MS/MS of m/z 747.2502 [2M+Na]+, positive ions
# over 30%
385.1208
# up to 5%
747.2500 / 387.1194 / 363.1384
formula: C18H22N2O4S
precursor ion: C36H44N4NaO8S2+
instrument: Bruker timsTOF Pro 2
collision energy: 20/40/60 eV combined
ccs: 250.7
